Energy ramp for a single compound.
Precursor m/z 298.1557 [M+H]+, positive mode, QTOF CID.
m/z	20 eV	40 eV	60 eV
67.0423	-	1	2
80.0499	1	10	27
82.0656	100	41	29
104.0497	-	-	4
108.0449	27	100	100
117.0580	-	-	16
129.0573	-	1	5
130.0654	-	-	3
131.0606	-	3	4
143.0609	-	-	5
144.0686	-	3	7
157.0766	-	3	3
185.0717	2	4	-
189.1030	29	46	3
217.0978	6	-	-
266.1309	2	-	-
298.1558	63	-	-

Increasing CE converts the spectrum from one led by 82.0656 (C5H8N+) to one led by 108.0449 (C6H6NO+).
Major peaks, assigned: 189.1030 C11H13N2O+, 117.0580 C8H7N+, 108.0449 C6H6NO+, 82.0656 C5H8N+, 80.0499 C5H6N+
What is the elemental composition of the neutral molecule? C17H19N3O2
Which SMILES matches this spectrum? COCCn1ccc2cc(NC(=O)c3cccn3C)ccc21
